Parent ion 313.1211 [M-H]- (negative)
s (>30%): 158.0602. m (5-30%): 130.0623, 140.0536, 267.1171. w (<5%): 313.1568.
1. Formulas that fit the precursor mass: C16H23ClO4 (-0.4 ppm), C13H25F2O2PS (+0.9 ppm), C17H18N2O4 (+5.5 ppm), C22H18O2 (-7.3 ppm); 46 CHNOPSFCl formulas within 10 ppm
2. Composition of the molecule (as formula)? C17H18N2O4
3. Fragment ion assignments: 267.1171 C16H15N2O2-; 140.0536 C10H6N-
4. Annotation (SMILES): Cc1nc(-c2ccco2)ccc1C(=O)N1CCCCC1C(=O)O
5. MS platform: Bruker timsTOF Pro 2
6. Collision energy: 40 eV
7. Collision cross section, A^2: 191.1
